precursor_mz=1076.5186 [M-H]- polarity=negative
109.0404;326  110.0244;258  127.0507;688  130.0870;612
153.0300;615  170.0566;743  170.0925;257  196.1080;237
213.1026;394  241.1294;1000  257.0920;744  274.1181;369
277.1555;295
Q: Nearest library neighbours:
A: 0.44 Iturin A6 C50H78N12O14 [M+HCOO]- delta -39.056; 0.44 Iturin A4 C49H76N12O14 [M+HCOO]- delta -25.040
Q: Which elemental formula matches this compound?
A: C50H71N13O14
Q: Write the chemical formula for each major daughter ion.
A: 277.1555 C15H21N2O3-; 257.0920 C14H13N2O3-; 130.0870 C6H12NO2-
Q: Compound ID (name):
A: Nucleoprotein (396-404)
Q: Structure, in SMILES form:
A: C(=O)(CNC(=O)C(CC(N)=O)NC(=O)C(CCC(N)=O)NC(=O)C1CCCN1C(=O)C(CCC(N)=O)NC(=O)C(N)Cc1ccccc1)NC(CCC(N)=O)C(=O)NC(Cc1ccccc1)C(=O)NC(C(=O)O)C(C)CC
Q: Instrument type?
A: Orbitrap ID-X
Q: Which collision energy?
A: NCE 45%
